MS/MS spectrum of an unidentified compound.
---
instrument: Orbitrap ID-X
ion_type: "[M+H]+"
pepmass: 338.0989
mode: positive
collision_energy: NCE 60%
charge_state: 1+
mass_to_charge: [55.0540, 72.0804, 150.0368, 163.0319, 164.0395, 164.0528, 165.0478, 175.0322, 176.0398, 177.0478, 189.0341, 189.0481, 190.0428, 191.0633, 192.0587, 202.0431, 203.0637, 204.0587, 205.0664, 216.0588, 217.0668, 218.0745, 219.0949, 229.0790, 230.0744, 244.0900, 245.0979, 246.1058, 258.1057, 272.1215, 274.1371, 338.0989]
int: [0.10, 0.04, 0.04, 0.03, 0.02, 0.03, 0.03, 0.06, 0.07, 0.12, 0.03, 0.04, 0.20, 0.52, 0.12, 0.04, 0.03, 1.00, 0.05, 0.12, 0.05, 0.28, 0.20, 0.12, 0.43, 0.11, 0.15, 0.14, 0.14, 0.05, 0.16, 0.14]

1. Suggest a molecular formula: C15H19N3O2S2
2. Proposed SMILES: CC1(C)CN(c2ncnc3sc4c(c23)CCC4)CCS1(=O)=O
